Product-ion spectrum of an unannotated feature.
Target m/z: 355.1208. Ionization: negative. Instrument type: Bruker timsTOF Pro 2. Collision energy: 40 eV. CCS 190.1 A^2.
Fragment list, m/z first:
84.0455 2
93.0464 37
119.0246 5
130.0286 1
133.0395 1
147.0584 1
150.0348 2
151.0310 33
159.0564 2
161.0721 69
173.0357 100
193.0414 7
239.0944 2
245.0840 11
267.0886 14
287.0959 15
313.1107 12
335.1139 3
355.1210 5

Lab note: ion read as [M-H]-, so M = 355.1208 + 1.0073 = 356.1281 Da.
Formula: C18H17FN4O3, -1.1 ppm, RDBE 12 (one of 83 candidates at 10 ppm).
So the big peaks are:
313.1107 C16H14FN4O2-, loss of ketene (C2H2O)
287.0959 C14H12FN4O2-, loss of C4H4O
267.0886 C14H11N4O2-, loss of C4H5FO
245.0840 C12H10FN4O-, loss of C6H6O2
193.0414 C9H6FN2O2-, loss of C9H10N2O
173.0357 C9H5N2O2-, loss of C9H11FN2O
161.0721 C9H9N2O-, loss of C9H7FN2O2
151.0310 C7H4FN2O-, loss of C11H12N2O2
93.0464 C5H5N2-, loss of C13H11FN2O3
Which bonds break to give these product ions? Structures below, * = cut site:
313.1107 *Nc1cc(NC(=O)c2ccnc(NC(=O)C3CC3)c2)ccc1F
287.0959 *Nc1cc(C(=O)Nc2ccc(F)c(NC(C)=O)c2)ccn1
267.0886 *Nc1cc(C(=O)Nc2ccc(*)c(NC(C)=O)c2)ccn1
245.0840 *Nc1cc(C(=O)Nc2ccc(F)c(N*)c2)ccn1
Annotated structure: 2-cyclopropaneamido-N-(3-acetamido-4-fluorophenyl)pyridine-4-carboxamide (C18H17FN4O3), CC(=O)Nc1cc(NC(=O)c2ccnc(NC(=O)C3CC3)c2)ccc1F
